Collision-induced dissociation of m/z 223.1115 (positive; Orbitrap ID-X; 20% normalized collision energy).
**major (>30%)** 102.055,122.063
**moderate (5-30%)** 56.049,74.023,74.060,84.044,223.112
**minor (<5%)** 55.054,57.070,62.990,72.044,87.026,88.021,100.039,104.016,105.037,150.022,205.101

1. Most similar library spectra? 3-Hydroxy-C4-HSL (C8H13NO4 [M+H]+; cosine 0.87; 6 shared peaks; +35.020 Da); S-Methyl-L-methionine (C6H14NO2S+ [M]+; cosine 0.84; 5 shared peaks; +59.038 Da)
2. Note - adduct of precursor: [M+H]+
3. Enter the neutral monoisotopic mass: 222.1038
4. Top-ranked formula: C8H18N2O3S
5. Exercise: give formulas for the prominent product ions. 122.063 C4H12NOS+; 102.055 C4H8NO2+; 56.049 C3H6N+
6. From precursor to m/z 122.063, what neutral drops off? C4H7NO2
7. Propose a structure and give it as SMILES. CCCCS(=N)(=O)CCC(N)C(=O)O
